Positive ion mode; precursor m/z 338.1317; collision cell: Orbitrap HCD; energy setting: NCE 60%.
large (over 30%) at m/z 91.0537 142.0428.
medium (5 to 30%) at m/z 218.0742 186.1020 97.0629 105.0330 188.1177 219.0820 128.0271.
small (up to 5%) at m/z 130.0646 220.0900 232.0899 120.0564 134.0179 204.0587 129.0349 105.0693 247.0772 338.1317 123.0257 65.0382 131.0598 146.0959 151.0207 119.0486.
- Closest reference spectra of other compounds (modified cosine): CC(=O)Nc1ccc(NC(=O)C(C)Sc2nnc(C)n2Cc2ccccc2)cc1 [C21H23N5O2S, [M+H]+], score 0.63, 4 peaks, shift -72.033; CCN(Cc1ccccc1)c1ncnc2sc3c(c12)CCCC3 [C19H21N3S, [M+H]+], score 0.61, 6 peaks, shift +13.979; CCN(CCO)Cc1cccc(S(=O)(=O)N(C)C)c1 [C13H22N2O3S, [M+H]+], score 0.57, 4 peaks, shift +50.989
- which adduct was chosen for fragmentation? [M+H]+
- Chemical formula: C19H19N3OS
- Does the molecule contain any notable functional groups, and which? ketone, thioether, benzene ring
- Which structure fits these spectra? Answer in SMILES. Cn1c(CCc2ccccc2)nnc1SCC(=O)c1ccccc1
